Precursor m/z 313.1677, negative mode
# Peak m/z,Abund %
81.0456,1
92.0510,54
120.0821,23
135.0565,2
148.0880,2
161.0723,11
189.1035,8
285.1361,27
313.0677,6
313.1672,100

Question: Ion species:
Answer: [M-H]-
Question: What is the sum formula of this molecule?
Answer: C17H22N4O2
Question: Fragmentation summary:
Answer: 285.1361 C15H17N4O2-, 189.1035 C11H13N2O-, 161.0723 C9H9N2O-, 120.0821 C8H10N-, 92.0510 C6H6N-
Question: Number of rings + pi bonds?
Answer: 9
Question: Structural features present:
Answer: amide; alcohol; pyrazole
Question: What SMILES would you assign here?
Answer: C(=O)(NC1CC(O)C1n1cc(C)cn1)c1cc[nH]c1C1CCC1
Question: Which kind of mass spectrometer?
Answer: Bruker timsTOF Pro 2
Question: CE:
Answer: stepped 20/40/60 eV
Question: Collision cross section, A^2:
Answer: 177.6
